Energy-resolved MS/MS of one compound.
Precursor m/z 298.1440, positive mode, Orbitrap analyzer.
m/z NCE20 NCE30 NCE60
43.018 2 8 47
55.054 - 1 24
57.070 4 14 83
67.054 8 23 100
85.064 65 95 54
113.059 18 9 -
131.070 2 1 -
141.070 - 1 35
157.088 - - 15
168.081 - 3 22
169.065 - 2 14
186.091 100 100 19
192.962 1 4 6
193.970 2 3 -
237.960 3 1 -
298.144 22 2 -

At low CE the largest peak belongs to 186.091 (C12H12NO+); by high CE, 67.054 (C5H7+) is largest.
Adduct: [M+H-H2O]+
Fragments: 186.091 C12H12NO+; 169.065 C12H9O+; 168.081 C12H10N+; 157.088 C11H11N+; 141.070 C11H9+; 113.059 C6H9O2+; 85.064 C5H9O+; 67.054 C5H7+
Formula: C18H21NO4
Smiles: O=C(NCC(O)c1ccc(-c2ccco2)cc1)C1CCOCC1
Name: N-{2-[4-(furan-2-yl)phenyl]-2-hydroxyethyl}oxane-4-carboxamide
